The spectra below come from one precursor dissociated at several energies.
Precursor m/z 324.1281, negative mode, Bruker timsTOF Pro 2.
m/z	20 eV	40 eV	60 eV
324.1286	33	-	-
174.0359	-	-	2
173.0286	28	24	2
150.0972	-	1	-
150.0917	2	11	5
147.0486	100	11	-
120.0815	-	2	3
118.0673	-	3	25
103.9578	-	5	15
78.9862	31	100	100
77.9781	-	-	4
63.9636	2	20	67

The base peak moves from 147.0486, C6H11O2S-, at the lowest energy to 78.9862, CH3O2S-, at the highest.
ADDUCT: [M-H]-
FRAGMENTS: 173.0286 C7H9O3S-, 150.0917 C9H12NO-, 147.0486 C6H11O2S-, 118.0673 C8H8N-, 103.9578 C2O3S-, 78.9862 CH3O2S-, 63.9636 O2S-
FORMULA: C16H23NO4S
SMILES: c1ccc(NC(=O)CS(=O)(=O)C2CCCC2)cc1C(C)OC
